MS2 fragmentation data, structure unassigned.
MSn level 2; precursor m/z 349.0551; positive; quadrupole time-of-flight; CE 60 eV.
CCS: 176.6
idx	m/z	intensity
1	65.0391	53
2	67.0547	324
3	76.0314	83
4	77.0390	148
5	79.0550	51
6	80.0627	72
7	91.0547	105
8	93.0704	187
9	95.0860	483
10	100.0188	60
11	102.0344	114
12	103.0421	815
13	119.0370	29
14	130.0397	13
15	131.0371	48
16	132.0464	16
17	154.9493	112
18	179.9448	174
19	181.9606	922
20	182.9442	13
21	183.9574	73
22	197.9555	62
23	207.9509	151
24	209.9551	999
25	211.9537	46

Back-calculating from [M+H]+, 349.0551 - 1.0073 yields a neutral mass of 348.0478 Da.
Elemental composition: C16H17BrN2O2, +1.4 ppm, RDBE 9.
Diagnostic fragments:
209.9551 C8H5BrNO+, loss of C8H13NO
181.9606 C7H5BrN+, loss of C9H13NO2
103.0421 C7H5N+, loss of C9H13BrNO2
95.0860 C7H11+, loss of C9H7BrN2O2
67.0547 C5H7+, loss of C11H11BrN2O2
Annotation: O=C(NCc1nc2cc(Br)ccc2o1)C(C1CC1)C1CC1, C16H17BrN2O2
